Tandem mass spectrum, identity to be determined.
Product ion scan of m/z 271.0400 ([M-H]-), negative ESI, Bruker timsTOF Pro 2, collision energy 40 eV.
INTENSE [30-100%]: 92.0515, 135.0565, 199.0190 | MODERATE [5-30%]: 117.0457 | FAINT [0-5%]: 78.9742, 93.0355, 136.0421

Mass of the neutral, [M-H]- basis: 271.0400 + 1.0073 = 272.0473 Da
A 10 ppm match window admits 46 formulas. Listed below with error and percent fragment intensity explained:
C8H6F2N6O3 +1.2 ppm, 100%
C6H8F4N6S +2.0 ppm, 100%
C10H12N2O5S +2.1 ppm, 100%
C12H9N4O2P +3.5 ppm, 100%
Tied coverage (C10H12N2O5S / C8H6F2N6O3). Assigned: C10H12N2O5S | +2.1 ppm | RDBE 6
Assigned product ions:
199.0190 C7H7N2O3S-, loss of C3H4O2
92.0515 C6H6N-, loss of C4H5NO5S
Record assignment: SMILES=NC(=O)c1ccc(S(=O)(=O)NCCC(=O)O)cc1; formula=C10H12N2O5S
